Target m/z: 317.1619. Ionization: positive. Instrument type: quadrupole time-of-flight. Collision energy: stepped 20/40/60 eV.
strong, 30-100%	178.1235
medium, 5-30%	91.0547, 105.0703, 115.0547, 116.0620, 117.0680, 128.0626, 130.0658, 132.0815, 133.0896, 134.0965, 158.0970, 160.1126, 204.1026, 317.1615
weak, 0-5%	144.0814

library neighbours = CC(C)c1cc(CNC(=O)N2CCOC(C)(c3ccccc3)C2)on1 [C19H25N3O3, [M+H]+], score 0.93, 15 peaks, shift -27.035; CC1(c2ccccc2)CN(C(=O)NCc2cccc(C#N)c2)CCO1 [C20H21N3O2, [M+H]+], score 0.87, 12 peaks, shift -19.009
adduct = [M+H]+
formula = C16H20N4O3
fragments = 178.1235 C11H16NO+; 133.0896 C9H11N+; 115.0547 C9H7+
diagnostic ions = 91.0547 = benzyl/tropylium
smiles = N1(C(=O)NCc2nonc2C)CCOC(c2ccccc2C)C1
